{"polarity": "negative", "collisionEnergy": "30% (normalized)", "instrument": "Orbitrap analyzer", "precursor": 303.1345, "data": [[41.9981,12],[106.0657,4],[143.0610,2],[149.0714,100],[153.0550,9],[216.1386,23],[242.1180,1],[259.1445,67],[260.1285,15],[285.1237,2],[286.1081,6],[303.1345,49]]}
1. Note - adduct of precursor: [M-H]-
2. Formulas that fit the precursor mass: C16H20N2O4 (-1.7 ppm), C11H20F4N2O3 (+2.5 ppm), C9H17FN8O3 (+3.3 ppm), C9H20N8O2S (-4.0 ppm), C7H19F3N8S (+4.0 ppm); 16 CHNOPSFCl formulas within 5 ppm
3. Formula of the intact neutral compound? C16H20N2O4
4. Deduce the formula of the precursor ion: C16H19N2O4-
5. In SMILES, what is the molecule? NC(=O)Cc1ccc(NC(=O)C2CCCC(C(=O)O)C2)cc1
